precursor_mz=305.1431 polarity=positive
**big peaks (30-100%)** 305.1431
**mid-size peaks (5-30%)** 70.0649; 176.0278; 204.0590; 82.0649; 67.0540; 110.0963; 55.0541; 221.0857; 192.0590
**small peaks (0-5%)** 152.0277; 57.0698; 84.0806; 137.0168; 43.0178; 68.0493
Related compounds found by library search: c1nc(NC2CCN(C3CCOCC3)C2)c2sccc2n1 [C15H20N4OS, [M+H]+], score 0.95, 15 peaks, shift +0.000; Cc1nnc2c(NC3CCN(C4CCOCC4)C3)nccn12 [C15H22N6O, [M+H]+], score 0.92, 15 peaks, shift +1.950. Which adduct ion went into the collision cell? [M+H]+. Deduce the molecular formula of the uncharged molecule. C15H20N4OS. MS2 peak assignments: 204.0590 C10H10N3S+, 176.0278 C8H6N3S+, 70.0649 C4H8N+. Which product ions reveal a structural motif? 70.0649 = pyrrolinium (proline/pyrrolidine immonium), 57.0698 = butyl cation. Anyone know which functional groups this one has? tertiary amine, pyridine, pyrrolidine, thiazole. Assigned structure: C1CC(N2CCC(Nc3nc4cnccc4s3)C2)CCO1. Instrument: Orbitrap ID-X, MSn scans merged into one pseudo-MS2. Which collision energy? stepped or merged NCE 20/40/45/60.
